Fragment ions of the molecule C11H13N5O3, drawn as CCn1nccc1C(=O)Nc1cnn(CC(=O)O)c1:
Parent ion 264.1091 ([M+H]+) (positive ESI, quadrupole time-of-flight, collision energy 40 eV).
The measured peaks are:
95.0246 / 999, 96.0562 / 169, 123.0562 / 54, 142.0616 / 95, 160.0614 / 27, 163.0624 / 31, 218.0676 / 91.
CCS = 156.0
